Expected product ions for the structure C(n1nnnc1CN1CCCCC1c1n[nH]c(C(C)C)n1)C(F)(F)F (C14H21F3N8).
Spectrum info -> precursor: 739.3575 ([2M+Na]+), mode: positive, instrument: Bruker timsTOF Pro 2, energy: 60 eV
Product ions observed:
147.0663 8
176.1155 7
207.1601 100
256.1517 8
